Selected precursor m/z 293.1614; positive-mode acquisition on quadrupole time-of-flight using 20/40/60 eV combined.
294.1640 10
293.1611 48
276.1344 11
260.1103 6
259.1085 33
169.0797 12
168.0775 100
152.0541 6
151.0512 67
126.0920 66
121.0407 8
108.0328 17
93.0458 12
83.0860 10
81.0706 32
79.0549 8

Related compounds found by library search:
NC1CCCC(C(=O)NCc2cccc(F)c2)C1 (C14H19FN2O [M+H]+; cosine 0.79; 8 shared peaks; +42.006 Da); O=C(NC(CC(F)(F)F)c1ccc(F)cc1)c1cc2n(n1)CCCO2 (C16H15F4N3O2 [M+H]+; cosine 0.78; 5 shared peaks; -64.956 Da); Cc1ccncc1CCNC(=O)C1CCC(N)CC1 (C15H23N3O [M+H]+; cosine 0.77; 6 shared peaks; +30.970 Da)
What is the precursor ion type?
[M+H]+
Assigned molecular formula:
C14H20N4O3
Elucidated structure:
COc1ncc(NC(=O)C2CCCC(N)C2)cc1C(N)=O
